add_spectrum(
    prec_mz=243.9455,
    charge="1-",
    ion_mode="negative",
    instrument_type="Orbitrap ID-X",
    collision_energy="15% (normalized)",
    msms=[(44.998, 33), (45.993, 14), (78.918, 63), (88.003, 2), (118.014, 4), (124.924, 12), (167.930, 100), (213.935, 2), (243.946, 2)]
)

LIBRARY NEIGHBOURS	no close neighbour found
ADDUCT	[M+HCOO]-
FORMULA	C3H6BrNO4
PRECURSOR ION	C4H7BrNO6-
FRAGMENTS	167.930 C2H3BrNO3-; 78.918 Br-; 45.993 NO2-
NAME	bronopol
SMILES	OCC(Br)(CO)[N+](=O)[O-]
